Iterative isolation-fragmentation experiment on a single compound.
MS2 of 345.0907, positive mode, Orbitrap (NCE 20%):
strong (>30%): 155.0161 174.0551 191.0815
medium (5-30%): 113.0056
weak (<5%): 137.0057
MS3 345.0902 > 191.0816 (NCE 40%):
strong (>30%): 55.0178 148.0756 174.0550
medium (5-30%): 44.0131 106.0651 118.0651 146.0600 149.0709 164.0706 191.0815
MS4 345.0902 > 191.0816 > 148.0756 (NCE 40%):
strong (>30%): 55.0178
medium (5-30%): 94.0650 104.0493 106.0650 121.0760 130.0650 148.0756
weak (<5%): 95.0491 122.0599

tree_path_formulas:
C17H17N2O4S+ -(C7H6O2S)-> C10H11N2O2+ -(CHNO)-> C9H10NO+
{"adduct": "[M+H]+", "formula": "C17H16N2O4S", "smiles": "O=C(O)CC(NC(=O)c1ccc2c(c1)CCC(=O)N2)c1cccs1"}
